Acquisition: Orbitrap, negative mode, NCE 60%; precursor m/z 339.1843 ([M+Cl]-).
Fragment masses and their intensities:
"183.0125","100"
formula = C18H28N2O2
